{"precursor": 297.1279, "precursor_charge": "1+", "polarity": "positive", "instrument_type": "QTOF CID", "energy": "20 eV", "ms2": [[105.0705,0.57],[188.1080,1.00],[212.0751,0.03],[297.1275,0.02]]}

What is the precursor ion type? [M+H]+
Candidate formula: C14H20N2O3S
Predicted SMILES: CCS(=O)(=O)NCc1ccccc1CN1CCCC1=O
